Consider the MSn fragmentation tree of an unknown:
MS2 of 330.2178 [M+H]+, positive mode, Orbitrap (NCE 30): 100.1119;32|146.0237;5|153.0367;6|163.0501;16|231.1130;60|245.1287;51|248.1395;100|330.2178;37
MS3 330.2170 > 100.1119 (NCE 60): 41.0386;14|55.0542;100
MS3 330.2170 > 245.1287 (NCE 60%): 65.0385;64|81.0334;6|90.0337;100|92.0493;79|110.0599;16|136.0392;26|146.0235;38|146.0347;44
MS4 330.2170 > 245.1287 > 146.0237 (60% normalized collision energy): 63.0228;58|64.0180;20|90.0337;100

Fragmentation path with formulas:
C19H28N3O2+ -(C13H14N2O2)-> C6H14N+
C19H28N3O2+ -(C5H11N)-> C14H17N2O2+ -(C6H13N)-> C8H4NO2+
Proposed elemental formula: C19H27N3O2. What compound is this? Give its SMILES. O=C(Nc1cccc(C(=O)N2CCCCC2)c1)NC1CCCCC1.
